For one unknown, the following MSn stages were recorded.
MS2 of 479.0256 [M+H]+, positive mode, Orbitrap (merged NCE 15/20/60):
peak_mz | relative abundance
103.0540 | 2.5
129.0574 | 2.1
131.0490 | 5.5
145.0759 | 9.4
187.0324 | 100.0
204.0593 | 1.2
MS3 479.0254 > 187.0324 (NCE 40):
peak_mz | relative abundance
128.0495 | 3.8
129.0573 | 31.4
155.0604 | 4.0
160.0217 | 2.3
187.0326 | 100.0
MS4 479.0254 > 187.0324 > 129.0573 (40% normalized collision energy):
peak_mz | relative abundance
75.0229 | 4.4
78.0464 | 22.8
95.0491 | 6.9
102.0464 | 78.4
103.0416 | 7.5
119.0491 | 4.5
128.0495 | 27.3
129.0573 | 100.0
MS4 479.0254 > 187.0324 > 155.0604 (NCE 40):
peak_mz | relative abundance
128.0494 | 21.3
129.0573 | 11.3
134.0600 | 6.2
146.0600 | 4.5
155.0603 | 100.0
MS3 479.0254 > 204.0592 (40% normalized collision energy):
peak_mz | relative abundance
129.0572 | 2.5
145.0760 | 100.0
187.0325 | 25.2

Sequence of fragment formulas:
C21H18Cl3N4OS+ -(C11H11Cl3N2O)-> C10H7N2S+ -(CNS)-> C9H7N+
C21H18Cl3N4OS+ -(C11H11Cl3N2O)-> C10H7N2S+ -(S)-> C10H7N2+
C21H18Cl3N4OS+ -(C11H8Cl3NO)-> C10H10N3S+
Q: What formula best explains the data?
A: C21H17Cl3N4OS
Q: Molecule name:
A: salubrinal
Q: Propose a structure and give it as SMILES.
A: O=C(C=Cc1ccccc1)NC(NC(=S)Nc1cccc2cccnc12)C(Cl)(Cl)Cl
